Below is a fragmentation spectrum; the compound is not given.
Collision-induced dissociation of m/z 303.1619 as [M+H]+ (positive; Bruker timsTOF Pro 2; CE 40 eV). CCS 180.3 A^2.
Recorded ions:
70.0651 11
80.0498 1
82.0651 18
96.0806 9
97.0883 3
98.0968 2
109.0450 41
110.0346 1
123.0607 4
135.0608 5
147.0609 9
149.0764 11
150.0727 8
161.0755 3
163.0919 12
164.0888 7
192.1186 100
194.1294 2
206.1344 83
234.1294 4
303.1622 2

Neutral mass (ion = [M+H]+): 303.1619 - 1.0073 = 302.1546 Da.
Taking C16H19FN4O from the 24 candidates at 10 ppm (+1.1 ppm error, RDBE 9).
Going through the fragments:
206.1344 C13H17FN+, loss of C3H3N3O
192.1186 C12H15FN+, loss of C4H5N3O
163.0919 C11H12F+, loss of C5H8N4O
149.0764 C10H10F+, loss of C6H10N4O
109.0450 C7H6F+, loss of C9H14N4O; fluorobenzyl
82.0651 C5H8N+, loss of C11H12FN3O
70.0651 C4H8N+, loss of C12H12FN3O
Bond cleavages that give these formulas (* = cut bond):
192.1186 *N1CCC(Cc2ccc(F)cc2)CC1
109.0450 *Cc1ccc(F)cc1
82.0651 *C1CCN(*)CC1
The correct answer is 1-{4-[(4-fluorophenyl)methyl]piperidin-1-yl}-2-(1H-1,2,4-triazol-1-yl)ethan-1-one, C16H19FN4O, SMILES O=C(Cn1cncn1)N1CCC(Cc2ccc(F)cc2)CC1.
